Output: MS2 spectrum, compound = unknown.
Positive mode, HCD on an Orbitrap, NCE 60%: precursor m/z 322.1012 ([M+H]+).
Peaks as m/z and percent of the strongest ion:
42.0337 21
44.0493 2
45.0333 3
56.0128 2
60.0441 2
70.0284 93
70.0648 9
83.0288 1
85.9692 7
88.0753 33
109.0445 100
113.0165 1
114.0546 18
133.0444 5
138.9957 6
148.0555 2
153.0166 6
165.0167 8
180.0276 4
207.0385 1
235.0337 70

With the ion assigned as [M+H]+, the free molecule has mass 322.1012 - 1.0073 = 321.0939.
At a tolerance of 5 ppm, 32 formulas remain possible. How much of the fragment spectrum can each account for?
C13H18F2NO4P -0.7 ppm, 94%
C8H13F2N9OS +2.3 ppm, 95%
C15H16FN3O2S -2.5 ppm, 100%
Checked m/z 114.0546 again - fits C5H8NO2+ under C15H16FN3O2S, nothing fits under C8H13F2N9OS.
Consensus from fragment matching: C15H16FN3O2S (-2.5 ppm error, RDBE 9).
Key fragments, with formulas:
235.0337 C11H8FN2OS+, loss of morpholine (C4H9NO)
114.0546 C5H8NO2+, loss of C10H9FN2S
109.0445 C7H6F+, loss of C8H11N3O2S; fluorobenzyl
88.0753 C4H10NO+, loss of C11H7FN2OS
70.0648 C4H8N+, loss of C11H9FN2O2S
70.0284 C3H4NO+, loss of C12H13FN2OS
42.0337 C2H4N+, loss of C13H13FN2O2S
Taken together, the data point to O1CCN(C(=O)Nc2ncc(Cc3cccc(F)c3)s2)CC1 (C15H16FN3O2S).
